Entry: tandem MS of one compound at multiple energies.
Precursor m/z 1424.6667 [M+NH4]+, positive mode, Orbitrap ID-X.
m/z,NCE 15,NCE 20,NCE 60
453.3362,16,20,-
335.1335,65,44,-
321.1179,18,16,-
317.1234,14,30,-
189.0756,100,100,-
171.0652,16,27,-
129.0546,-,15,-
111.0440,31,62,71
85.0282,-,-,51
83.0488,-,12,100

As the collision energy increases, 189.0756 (C8H13O5+) gives way to 83.0488 (C5H7O+) as the dominant ion.
1. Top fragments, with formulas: 189.0756 C8H13O5+, 171.0652 C8H11O4+, 129.0546 C6H9O3+, 85.0282 C4H5O2+, 83.0488 C5H7O+
2. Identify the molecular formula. C66H102O32
3. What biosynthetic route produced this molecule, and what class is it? Terpenoids > Triterpenoids
4. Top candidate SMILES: CC(=O)OC1C(C)OC(OC(=O)C23CCC(C)(C)CC2C2=CCC4C5(C)CCC(OC6OC(C(=O)O)C(O)C(O)C6OC6OC(CO)C(O)C(O)C6O)C(C)(C=O)C5CCC4(C)C2(C)CC3)C(OC2OC(C)C(OC3OCC(O)C(O)C3O)C(O)C2O)C1OC1OC(CO)C(O)C1O
